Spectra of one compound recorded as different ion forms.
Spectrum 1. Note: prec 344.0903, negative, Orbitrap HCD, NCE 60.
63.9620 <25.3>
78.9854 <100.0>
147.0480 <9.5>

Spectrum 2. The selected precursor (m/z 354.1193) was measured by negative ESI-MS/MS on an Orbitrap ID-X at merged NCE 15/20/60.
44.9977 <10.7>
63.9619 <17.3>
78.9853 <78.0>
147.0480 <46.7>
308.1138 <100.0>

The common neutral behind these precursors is 309.1209 from 344.0903 as [M+Cl]-, 309.1211 from 354.1193 as [M+HCOO]-.
1. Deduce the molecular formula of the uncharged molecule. C13H21F2NO3S
2. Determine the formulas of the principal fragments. from the [M+HCOO]- precursor, 308.1138 C13H20F2NO3S-; 147.0480 C6H11O2S-; 78.9853 CH3O2S-; 63.9619 O2S-
3. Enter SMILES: O=C(CS(=O)(=O)C1CCCC1)NC1CCC(F)(F)CC1
